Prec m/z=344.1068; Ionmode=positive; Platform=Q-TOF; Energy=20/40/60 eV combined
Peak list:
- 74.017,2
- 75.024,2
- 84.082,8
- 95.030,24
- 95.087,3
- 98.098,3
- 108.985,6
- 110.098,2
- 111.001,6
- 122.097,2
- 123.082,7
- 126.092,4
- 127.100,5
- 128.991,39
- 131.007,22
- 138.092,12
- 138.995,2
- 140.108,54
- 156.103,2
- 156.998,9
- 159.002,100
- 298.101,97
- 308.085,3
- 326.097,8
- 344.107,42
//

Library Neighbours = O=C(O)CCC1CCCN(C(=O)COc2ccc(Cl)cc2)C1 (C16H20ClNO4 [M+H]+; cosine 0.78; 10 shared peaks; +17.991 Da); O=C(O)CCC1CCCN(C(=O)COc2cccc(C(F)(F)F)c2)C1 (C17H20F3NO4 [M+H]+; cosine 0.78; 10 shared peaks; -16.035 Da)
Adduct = [M+H]+
Formula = C16H19ClFNO4
Groups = carboxylic acid, amide, benzene ring, piperidine, aryl fluoride, aryl chloride
Smiles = O=C(O)CCC1CCCCN1C(=O)COc1ccc(F)cc1Cl
